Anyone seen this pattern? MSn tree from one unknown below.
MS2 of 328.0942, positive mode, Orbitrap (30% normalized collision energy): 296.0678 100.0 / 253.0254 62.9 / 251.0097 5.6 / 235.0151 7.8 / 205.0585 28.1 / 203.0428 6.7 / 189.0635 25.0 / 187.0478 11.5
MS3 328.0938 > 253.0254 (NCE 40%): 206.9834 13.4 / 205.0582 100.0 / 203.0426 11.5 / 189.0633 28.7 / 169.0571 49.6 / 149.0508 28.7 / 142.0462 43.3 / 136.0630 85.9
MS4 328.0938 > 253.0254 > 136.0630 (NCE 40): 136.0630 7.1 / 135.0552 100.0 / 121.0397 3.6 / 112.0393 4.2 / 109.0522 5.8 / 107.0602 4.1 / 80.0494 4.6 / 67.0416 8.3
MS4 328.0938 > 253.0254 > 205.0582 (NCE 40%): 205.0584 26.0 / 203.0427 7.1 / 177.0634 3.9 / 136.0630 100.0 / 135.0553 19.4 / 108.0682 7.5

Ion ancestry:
C11H17F3N3O3S+ -(C3H9NO)-> C8H8F3N2O2S+ -(OS)-> C8H8F3N2O+
What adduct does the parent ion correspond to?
[M+H]+
Elemental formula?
C11H16F3N3O3S
Tentative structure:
CCNS(=O)(=O)c1ccc(C(F)(F)F)nc1NCCOC
